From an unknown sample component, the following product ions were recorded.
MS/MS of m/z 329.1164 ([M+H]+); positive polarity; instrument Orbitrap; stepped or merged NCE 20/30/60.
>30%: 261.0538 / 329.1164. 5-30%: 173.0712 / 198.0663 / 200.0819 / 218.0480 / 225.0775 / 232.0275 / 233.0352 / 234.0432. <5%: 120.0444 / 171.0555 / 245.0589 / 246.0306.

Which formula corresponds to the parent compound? C17H17ClN4O
Functional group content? lactam, aniline nitrogen, benzene ring, pyrimidine, aryl chloride
Structure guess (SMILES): c12ccccc1N(C1CCCC1)c1nc(Cl)ncc1N(C)C2=O
